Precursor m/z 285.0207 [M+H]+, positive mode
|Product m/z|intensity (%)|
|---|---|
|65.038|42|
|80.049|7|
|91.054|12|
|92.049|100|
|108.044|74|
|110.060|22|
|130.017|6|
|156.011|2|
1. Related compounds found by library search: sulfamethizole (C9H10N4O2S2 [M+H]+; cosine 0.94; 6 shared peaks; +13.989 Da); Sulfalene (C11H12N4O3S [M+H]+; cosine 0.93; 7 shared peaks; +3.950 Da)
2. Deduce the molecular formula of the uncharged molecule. C10H9ClN4O2S
3. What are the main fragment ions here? 130.017 C4H5ClN3+; 92.049 C6H6N+
4. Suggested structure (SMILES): Nc1ccc(S(=O)(=O)Nc2ccc(Cl)nn2)cc1
5. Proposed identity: Sulfachloropyridazine
6. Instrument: Orbitrap ID-X
7. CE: NCE 60%
